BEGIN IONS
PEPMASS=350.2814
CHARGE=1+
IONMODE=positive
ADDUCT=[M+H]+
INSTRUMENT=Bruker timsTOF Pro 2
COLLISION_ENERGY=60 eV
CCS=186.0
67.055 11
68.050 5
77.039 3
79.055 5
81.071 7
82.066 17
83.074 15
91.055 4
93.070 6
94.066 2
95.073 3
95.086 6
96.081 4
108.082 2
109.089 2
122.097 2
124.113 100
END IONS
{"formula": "C20H35N3O2", "smiles": "COCCC1(C(=O)N2CCN(C3CC4CCC(C3)N4C)CC2)CCC1"}
